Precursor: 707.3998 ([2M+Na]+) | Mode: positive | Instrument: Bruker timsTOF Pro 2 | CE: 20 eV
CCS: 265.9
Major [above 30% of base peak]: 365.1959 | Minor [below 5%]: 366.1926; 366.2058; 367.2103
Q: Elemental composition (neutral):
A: C19H26N4O2
Q: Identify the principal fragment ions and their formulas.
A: 365.1959 C19H26N4NaO2+
